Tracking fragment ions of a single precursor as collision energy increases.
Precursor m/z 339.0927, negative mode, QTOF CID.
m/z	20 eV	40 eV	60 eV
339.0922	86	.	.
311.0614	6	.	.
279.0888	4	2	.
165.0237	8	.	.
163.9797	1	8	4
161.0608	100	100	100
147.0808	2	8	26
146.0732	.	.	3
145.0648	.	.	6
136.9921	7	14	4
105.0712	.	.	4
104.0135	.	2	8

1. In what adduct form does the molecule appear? [M-H]-
2. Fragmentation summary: 161.0608 C10H9O2-; 147.0808 C10H11O-; 136.9921 C4HN4S-
3. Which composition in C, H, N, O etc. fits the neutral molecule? C17H16N4O2S
4. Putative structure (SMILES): Cc1cc2c(cc1C)C(C(=O)Nc1nc3n(c1C#N)CCS3)CO2
5. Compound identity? N-{5-cyano-2H,3H-imidazo[2,1-b][1,3]thiazol-6-yl}-5,6-dimethyl-2,3-dihydro-1-benzofuran-3-carboxamide
